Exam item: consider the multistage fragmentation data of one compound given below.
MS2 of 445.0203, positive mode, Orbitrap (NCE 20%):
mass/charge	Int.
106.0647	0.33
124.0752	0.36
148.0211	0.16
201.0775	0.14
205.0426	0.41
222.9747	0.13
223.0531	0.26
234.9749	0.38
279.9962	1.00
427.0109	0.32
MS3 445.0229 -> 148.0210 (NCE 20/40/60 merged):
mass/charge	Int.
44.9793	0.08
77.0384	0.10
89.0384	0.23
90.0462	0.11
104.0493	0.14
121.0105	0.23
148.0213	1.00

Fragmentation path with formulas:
C20H18BrN2O3S+ -(C12H12BrNO3)-> C8H6NS+
ADDUCT: [M+H]+
FORMULA: C20H17BrN2O3S
SMILES: O=C(COc1ccc2ccccc2c1Br)NC(=S)Nc1cccc(CO)c1
